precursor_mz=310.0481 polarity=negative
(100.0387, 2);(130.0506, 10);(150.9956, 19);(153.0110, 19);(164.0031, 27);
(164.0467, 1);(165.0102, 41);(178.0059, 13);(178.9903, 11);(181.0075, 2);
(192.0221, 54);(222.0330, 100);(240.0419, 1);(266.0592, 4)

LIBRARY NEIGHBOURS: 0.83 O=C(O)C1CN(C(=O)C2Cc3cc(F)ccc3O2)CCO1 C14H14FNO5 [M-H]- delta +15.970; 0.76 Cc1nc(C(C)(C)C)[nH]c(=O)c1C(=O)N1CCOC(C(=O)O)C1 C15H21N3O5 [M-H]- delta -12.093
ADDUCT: [M-H]-
CANDIDATE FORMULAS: C8H15ClN5O4P (+1.2 ppm), C14H14ClNO5 (-2.2 ppm), C8H12ClF2N7S (+7.2 ppm), C10H7F2N7O3 (-7.9 ppm), C10H18ClN3O2S2 (+8.0 ppm); 66 CHNOPSFCl formulas within 10 ppm
FORMULA: C14H14ClNO5
FRAGMENTS: 222.0330 C11H9ClNO2-, 192.0221 C10H7ClNO-, 178.9903 C9H4ClO2-, 178.0059 C9H5ClNO-, 165.0102 C9H6ClO-, 164.0031 C9H5ClO-, 153.0110 C8H6ClO-, 150.9956 C8H4ClO-
GROUPS: carboxylic acid; amide; benzene ring; morpholine; aryl chloride
SMILES: O=C(O)C1CN(C(=O)C2Cc3cc(Cl)ccc3O2)CCO1
INSTRUMENT: Bruker timsTOF Pro 2
COLLISION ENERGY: 40 eV
CCS: 171.5
